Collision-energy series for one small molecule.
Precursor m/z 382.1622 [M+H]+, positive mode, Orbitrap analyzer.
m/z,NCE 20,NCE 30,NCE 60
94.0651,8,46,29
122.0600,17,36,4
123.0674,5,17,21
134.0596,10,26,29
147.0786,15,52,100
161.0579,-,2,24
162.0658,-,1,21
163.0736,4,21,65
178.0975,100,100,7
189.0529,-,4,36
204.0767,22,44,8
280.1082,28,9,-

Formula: C18H19N7O3
Smiles: COc1ccc(NC(=O)NCc2cccc(C(N)=O)c2)cc1-n1nnnc1C
